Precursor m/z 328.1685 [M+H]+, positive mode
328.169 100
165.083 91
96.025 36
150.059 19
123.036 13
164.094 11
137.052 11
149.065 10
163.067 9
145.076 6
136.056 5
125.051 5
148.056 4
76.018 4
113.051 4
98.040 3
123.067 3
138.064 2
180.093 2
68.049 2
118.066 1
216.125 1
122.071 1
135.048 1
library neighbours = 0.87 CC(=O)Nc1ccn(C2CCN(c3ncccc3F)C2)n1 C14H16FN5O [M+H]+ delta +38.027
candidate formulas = C15H25N3O3S (-1.3 ppm), C16H18FN7 (+1.4 ppm), C9H26N7O2PS (+1.8 ppm), C13H19F2N7O (-2.1 ppm), C11H21N9OS (+6.9 ppm); 36 CHNOPSFCl formulas within 10 ppm
formula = C16H18FN7
precursor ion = C16H19FN7+
smiles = CCc1cc(NC2CCN(c3ncccc3F)C2)n2ncnc2n1
instrument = Bruker timsTOF Pro 2
collision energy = stepped 20/40/60 eV
ccs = 176.0
